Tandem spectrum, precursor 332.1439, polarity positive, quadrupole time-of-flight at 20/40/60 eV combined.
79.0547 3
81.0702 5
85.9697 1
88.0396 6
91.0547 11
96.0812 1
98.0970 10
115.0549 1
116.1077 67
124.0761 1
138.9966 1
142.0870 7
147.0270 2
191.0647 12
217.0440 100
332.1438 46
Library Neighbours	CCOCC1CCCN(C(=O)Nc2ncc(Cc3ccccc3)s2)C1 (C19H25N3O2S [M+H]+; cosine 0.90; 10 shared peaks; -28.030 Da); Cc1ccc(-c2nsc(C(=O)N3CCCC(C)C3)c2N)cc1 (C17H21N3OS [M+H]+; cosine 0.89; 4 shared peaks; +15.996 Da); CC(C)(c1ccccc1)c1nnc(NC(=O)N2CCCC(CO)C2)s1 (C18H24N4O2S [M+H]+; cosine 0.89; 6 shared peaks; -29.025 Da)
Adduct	[M+H]+
Candidate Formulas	C17H21N3O2S (+3.6 ppm), C9H17F4N7O2 (-4.1 ppm), C22H21NS (-8.6 ppm); 52 CHNOPSFCl formulas within 10 ppm
Formula	C17H21N3O2S
Diagnostic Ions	91.0547 = benzyl/tropylium
Smiles	O=C(Nc1ncc(Cc2ccccc2)s1)N1CCCC(CO)C1
Name	N-(5-benzyl-1,3-thiazol-2-yl)-3-(hydroxymethyl)piperidine-1-carboxamide
